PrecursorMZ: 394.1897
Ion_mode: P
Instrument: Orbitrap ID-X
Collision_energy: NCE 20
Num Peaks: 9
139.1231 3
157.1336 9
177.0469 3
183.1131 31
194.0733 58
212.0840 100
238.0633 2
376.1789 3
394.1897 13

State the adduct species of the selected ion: [M+H]+. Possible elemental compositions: C12H30Cl2FN7O2 (+0.6 ppm), C20H28ClN3O3 (+1.3 ppm), C17H32Cl2F3NO (+2.8 ppm), C16H21F2N9O (-3.3 ppm); 40 CHNOPSFCl formulas within 5 ppm. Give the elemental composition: C20H28ClN3O3. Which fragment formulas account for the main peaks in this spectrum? 212.0840 C11H15ClNO+, 194.0733 C11H13ClN+, 183.1131 C9H15N2O2+, 157.1336 C8H17N2O+, 139.1231 C8H15N2+. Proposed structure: CC(=O)N1CCC(CNC(=O)N2CCC(O)(Cc3cccc(Cl)c3)C2)CC1.
